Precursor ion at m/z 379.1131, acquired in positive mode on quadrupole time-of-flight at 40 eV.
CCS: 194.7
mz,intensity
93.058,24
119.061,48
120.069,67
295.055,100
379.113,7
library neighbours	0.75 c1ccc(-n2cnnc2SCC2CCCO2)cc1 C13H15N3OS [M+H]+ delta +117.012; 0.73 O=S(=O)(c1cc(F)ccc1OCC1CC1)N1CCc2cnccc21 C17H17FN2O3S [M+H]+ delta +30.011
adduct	[M+H]+
formula	C18H19FN2O4S
fragments	295.055 C13H12FN2O3S+
smiles	O=S(=O)(c1ccc(OC2CCOCC2)c(F)c1)N1CCc2cnccc21
name	1-[3-fluoro-4-(oxan-4-yloxy)benzenesulfonyl]-1H,2H,3H-pyrrolo[3,2-c]pyridine
